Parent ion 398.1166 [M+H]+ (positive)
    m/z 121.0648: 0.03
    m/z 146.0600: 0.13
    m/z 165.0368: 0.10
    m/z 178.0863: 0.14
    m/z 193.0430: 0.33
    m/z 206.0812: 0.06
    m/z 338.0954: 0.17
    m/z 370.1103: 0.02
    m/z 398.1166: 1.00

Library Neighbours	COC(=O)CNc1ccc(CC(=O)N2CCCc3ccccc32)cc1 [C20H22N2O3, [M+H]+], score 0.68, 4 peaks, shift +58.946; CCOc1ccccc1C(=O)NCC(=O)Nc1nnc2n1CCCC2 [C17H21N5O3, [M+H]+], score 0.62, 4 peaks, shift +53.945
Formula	C20H19N3O4S
Smiles	c1ccccc1CC(NC(=O)c1snnc1-c1ccc(OC)cc1)C(=O)OC
Instrument	Orbitrap ID-X
Collision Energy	NCE 20
